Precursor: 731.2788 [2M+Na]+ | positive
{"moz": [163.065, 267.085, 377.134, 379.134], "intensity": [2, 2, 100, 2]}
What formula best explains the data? C17H18N6O3. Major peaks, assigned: 377.134 C17H18N6NaO3+. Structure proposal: CC1CN(C(=O)c2cnn3cccnc23)CC(c2nc(C3CC3)no2)O1. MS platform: Bruker timsTOF Pro 2. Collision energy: 60 eV. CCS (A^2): 262.1.
